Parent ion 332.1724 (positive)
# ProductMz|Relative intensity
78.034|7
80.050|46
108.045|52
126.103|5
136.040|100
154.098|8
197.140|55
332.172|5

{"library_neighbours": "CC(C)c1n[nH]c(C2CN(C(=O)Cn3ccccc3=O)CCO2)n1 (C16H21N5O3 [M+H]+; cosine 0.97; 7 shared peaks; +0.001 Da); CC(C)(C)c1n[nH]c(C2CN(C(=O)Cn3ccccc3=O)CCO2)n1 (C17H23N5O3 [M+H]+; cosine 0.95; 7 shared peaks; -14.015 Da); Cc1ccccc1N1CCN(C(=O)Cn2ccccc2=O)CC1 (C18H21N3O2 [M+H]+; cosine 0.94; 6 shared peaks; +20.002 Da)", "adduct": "[M+H]+", "neutral_mass": "331.1644", "candidate_formulas": "C16H21N5O3 (+2.1 ppm), C16H29NO2S2 (+3.5 ppm), C12H27ClFN3O4 (-6.9 ppm), C9H26FN7OS2 (+8.1 ppm); 35 CHNOPSFCl formulas within 10 ppm", "formula": "C16H21N5O3", "precursor_ion": "C16H22N5O3+", "smiles": "c1ccc(=O)n(CC(=O)N2CCOC(c3nc(CCC)n[nH]3)C2)c1", "instrument": "Bruker timsTOF Pro 2", "collision_energy": "20/40/60 eV combined", "ccs": "170.6"}
